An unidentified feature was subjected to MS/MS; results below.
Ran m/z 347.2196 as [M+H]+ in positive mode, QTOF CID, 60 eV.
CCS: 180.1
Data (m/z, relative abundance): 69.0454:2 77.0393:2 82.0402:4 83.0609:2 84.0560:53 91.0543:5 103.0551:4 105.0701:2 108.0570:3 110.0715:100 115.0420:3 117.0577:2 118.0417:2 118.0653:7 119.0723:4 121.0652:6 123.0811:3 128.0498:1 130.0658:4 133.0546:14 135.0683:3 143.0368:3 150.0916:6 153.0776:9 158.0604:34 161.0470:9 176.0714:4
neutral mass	346.2117
fragments	158.0604 C10H8NO+, 110.0715 C5H8N3+, 84.0560 C3H6N3+
formula	C17H26N6O2
rdbe	8
groups	methoxy, tertiary amine, urea, benzene ring
smiles	COc1cccc(C(CNC(=O)NC(C)c2nncn2C)N(C)C)c1
